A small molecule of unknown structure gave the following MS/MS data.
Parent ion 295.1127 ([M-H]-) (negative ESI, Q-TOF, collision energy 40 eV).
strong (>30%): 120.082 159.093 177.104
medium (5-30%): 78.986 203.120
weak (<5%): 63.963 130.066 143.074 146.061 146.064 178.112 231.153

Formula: C14H20N2O3S
Smiles: Cc1cccc(C)c1NC(=O)CN1CCS(=O)(=O)CC1
